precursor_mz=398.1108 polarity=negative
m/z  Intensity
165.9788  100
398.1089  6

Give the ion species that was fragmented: [M-H]-
Provide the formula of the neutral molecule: C19H21N5OS2
Annotated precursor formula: C19H20N5OS2-
Can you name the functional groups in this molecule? amide; piperidine; thiophene; thiazole; pyrimidine
Structural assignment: C(=O)(NC1CCN(c2cc(CC)ncn2)CC1)c1cnc(-c2ccsc2)s1
Instrument: Bruker timsTOF Pro 2
Energy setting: 20/40/60 eV combined
CCS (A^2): 217.6
